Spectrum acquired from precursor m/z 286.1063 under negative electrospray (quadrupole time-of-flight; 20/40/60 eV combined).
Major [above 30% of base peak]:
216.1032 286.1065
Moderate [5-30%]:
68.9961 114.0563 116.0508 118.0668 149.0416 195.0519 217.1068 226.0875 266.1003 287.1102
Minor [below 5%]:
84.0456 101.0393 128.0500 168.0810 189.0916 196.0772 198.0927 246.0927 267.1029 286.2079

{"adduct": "[M-H]-", "precursor_ion": "C14H15F3NO2-", "formula": "C14H16F3NO2", "groups": "amide; benzene ring; trifluoromethyl", "smiles": "O=C(NC(Cc1ccccc1)C(F)(F)F)C1CCOC1"}
